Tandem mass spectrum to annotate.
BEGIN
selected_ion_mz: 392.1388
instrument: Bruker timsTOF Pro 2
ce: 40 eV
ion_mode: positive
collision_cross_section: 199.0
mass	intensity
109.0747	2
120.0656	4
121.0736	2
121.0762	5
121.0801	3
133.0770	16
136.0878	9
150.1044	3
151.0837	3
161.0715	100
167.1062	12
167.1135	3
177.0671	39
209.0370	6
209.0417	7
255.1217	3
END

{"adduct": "[M+H]+", "formula": "C17H21N5O4S", "smiles": "Cn1cc(C2OCCC2NS(=O)(=O)c2ccc3c(c2)n(C)c(=O)n3C)cn1"}
